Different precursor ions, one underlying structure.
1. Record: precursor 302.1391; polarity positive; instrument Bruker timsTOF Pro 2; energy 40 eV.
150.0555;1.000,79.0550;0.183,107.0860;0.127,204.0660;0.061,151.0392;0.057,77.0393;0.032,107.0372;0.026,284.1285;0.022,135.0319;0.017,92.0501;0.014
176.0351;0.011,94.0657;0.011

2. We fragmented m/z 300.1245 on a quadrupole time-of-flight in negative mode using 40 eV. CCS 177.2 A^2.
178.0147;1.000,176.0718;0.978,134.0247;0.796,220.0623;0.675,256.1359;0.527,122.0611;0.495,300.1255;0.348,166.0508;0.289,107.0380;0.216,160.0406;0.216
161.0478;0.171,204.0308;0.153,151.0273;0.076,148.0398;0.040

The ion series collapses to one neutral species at 301.1318 from 302.1391 as [M+H]+, 301.1318 from 300.1245 as [M-H]-.
Which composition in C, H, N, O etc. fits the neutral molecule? C17H19NO4. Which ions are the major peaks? from the [M+H]+ precursor, 204.0660 C11H10NO3+; 151.0392 C8H7O3+; 150.0555 C8H8NO2+; 107.0860 C8H11+; 79.0550 C6H7+. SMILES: COc1cc(NC(=O)C2CC3C=CC2CC3)ccc1C(=O)O. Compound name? rac-4-[(1R,2R,4R)-bicyclo[2.2.2]oct-5-ene-2-amido]-2-methoxybenzoic acid.
